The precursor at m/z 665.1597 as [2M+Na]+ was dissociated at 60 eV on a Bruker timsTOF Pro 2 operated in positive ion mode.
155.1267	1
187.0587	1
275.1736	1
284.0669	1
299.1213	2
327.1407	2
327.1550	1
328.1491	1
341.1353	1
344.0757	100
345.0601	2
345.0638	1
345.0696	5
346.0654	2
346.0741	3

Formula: C13H17F2NO4S
Precursor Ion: C26H34F4N2NaO8S2+
Smiles: COc1ccc(S(=O)(=O)N2CC(F)CC2CO)c(C)c1F
